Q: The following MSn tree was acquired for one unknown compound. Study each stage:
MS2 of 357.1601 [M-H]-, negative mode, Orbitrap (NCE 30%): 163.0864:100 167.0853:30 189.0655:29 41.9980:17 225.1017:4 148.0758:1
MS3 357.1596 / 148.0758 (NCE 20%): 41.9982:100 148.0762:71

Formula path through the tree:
C23H21N2O2-, minus C14H11NO gives C9H10NO-
Question: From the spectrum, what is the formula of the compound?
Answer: C23H22N2O2
Question: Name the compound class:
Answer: Benzenoids > Benzene and substituted derivatives > Diphenylmethanes
Question: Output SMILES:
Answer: O=C(CCc1ccccc1)NNC(=O)C(c1ccccc1)c1ccccc1
Question: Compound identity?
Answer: N'-(2,2-diphenylacetyl)-3-phenylpropanehydrazide
